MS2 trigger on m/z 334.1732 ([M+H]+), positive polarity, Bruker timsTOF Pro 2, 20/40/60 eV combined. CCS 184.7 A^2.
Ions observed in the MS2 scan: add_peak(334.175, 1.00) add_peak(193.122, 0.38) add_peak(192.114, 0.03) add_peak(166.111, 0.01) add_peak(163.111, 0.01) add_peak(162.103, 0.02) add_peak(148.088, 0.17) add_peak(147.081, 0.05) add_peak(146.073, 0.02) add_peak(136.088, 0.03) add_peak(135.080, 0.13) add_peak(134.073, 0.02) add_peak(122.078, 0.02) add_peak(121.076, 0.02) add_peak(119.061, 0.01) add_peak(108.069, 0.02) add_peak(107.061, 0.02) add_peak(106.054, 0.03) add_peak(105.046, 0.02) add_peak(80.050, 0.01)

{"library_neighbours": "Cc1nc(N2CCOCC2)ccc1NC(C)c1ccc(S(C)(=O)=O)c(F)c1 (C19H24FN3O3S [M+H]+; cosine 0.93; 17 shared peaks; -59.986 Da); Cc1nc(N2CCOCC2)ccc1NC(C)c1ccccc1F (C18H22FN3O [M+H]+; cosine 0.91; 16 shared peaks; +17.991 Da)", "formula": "C18H21F2N3O", "smiles": "O1CCN(c2ccc(NC(C)c3cc(F)cc(F)c3)c(C)n2)CC1", "name": "N-[1-(3,5-difluorophenyl)ethyl]-2-methyl-6-(morpholin-4-yl)pyridin-3-amine"}
